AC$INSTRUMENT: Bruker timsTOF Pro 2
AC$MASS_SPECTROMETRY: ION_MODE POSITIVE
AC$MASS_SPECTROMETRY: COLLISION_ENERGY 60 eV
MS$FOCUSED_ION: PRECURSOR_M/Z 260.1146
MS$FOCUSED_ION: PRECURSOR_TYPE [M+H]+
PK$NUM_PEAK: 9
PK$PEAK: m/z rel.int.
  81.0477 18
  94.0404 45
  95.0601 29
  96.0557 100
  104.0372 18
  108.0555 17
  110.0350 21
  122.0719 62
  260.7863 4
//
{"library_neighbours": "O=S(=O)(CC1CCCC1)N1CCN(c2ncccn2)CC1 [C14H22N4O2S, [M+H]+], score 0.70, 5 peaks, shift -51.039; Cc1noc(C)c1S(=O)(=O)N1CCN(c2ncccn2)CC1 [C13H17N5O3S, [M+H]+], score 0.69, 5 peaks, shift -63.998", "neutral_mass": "259.1069", "candidate_formulas": "C12H13N5O2 (+1.5 ppm), C9H17ClF3N3 (+3.9 ppm), C7H13F4N5O (+6.6 ppm), C6H15F2N5O4 (-7.3 ppm), C9H19F2NO3S (+7.5 ppm); 16 CHNOPSFCl formulas within 10 ppm", "formula": "C12H13N5O2", "precursor_ion": "C12H14N5O2+", "rdbe": "9", "name": "4-(3-cyclopropyl-1,2,4-oxadiazol-5-yl)-1-(1H-pyrazol-4-yl)pyrrolidin-2-one", "smiles": "O=C1CC(c2nc(C3CC3)no2)CN1c1cn[nH]c1"}
